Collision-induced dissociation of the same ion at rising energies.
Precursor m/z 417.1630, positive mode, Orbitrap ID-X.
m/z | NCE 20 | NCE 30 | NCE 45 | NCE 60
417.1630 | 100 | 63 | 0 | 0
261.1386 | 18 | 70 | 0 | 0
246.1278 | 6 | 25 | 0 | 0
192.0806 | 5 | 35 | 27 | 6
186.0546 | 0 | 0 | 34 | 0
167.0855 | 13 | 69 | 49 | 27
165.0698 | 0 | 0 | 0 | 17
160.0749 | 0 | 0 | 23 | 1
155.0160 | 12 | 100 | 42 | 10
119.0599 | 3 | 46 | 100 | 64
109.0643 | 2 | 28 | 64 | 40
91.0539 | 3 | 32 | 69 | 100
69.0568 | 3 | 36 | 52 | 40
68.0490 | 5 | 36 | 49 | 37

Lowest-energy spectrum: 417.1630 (C25H25N2O2S+) on top. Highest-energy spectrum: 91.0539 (C7H7+) on top.
ADDUCT	[M+H]+
FRAGMENTS	261.1386 C18H17N2+; 246.1278 C18H16N+; 192.0806 C14H10N+; 167.0855 C13H11+; 165.0698 C13H9+; 155.0160 C7H7O2S+; 91.0539 C7H7+; 69.0568 C4H7N+
FORMULA	C25H24N2O2S
SMILES	Cc1ccc(S(=O)(=O)N2CCC(C(C#N)(c3ccccc3)c3ccccc3)C2)cc1
